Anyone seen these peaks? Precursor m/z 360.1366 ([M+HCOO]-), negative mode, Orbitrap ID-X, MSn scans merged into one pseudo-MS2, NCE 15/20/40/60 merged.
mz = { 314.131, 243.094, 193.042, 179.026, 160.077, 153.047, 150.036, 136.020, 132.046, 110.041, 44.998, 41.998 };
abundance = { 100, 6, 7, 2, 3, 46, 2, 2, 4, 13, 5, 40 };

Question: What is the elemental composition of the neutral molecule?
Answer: C17H18FN3O2
Question: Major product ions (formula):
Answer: 314.131 C17H17FN3O2-, 243.094 C14H12FN2O-, 193.042 C9H6FN2O2-, 153.047 C7H6FN2O-, 132.046 C8H6NO-, 110.041 C6H5FN-, 41.998 CNO-
Question: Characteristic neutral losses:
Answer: CH2O2 (formic acid from the adduct) to 314.131
Question: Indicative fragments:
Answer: 41.998 = cyanate
Question: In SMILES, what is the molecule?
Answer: c1ccccc1N(CC)CC(=O)Nc1ccc(F)c(C(N)=O)c1
